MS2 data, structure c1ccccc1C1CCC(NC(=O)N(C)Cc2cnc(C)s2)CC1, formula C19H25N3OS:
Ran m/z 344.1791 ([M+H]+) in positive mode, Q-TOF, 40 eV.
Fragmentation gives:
68.0499 (4), 75.0269 (3), 91.0549 (12), 100.0219 (100), 102.0377 (80), 112.0219 (74), 143.0640 (16), 344.1797 (8)
